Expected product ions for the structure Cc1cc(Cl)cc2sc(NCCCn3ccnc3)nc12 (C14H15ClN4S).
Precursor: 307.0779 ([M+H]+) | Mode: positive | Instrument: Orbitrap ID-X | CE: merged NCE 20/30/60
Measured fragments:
> 30 %: 211.009 239.040 | 5–30 %: 183.998 198.001 307.078 | ≤ 5 %: 182.990
